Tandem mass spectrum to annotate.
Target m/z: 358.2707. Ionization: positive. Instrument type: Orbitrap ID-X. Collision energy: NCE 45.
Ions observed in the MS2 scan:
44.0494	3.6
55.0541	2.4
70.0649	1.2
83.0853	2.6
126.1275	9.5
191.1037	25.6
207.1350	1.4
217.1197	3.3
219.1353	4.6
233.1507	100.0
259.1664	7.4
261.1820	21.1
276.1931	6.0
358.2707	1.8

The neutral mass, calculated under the [M+H]+ assumption, is 358.2707 - 1.0073 = 357.2634 Da.
Searched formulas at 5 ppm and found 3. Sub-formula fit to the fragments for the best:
C18H35N3O4 +1.9 ppm, 10%
C19H31N7 -1.9 ppm, 100%
C21H34F3N -2.6 ppm, 100%
Parsimony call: C19H31N7 (-1.9 ppm, RDBE 8) beats C21H34F3N, which covers the fragments equally but needs more heteroatom kinds.
Formulas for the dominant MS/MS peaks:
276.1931 C13H22N7+, loss of C6H10
261.1820 C13H21N6+, loss of C6H11N
259.1664 C13H19N6+, loss of C6H13N
233.1507 C11H17N6+, loss of C8H15N
219.1353 C10H15N6+, loss of C9H17N
217.1197 C10H13N6+, loss of C9H19N
191.1037 C8H11N6+, loss of C11H21N
126.1275 C8H16N+, loss of C11H16N6
44.0494 C2H6N+, loss of C17H26N6
Structural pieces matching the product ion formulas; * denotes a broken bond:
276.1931 *N1CCN(c2nc(NC(C)C)c3cnn(C)c3n2)CC1
261.1820 *CCN(CC*)c1nc(NC(C)C)c2cnn(C)c2n1
259.1664 *CCN(CC*)c1nc(NC(C)C)c2cnn(C)c2n1
These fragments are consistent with 6-(4-CYCLOHEXYLPIPERAZIN-1-YL)-1-METHYL-N-(PROPAN-2-YL)-1H-PYRAZOLO[3,4-D]PYRIMIDIN-4-AMINE, C19H31N7 (CC(C)Nc1nc(N2CCN(C3CCCCC3)CC2)nc2c1cnn2C).
